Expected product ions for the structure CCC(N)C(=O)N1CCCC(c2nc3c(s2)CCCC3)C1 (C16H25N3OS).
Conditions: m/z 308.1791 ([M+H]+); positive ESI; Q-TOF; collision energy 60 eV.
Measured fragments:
70.066 7
79.054 8
84.081 6
140.053 6
152.054 53
153.060 38
154.068 24
166.069 64
180.086 13
194.100 100
CCS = 169.9
